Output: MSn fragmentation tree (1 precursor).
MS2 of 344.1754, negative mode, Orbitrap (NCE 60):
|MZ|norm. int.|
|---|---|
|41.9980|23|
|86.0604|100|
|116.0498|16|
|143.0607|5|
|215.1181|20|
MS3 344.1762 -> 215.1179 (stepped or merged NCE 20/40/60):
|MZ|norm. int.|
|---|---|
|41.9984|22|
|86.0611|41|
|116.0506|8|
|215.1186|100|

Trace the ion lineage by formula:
C22H22N3O- -(C9H7N)-> C13H15N2O-
Adduct: [M-H]-
Formula: C22H23N3O
Smiles: CCCC(=O)N(Cc1cccc2[nH]ccc12)Cc1cccc2[nH]ccc12
